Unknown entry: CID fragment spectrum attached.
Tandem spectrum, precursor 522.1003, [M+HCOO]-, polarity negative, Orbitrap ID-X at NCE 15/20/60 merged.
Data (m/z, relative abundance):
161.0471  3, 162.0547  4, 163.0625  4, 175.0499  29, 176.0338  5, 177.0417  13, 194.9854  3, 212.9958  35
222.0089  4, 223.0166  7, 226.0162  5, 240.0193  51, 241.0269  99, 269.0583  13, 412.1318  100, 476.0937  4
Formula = C21H23N3O6S2
Smiles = CCOc1ccc(N2C(=O)CCS2(=O)=O)cc1S(=O)(=O)NCCc1c[nH]c2ccccc12
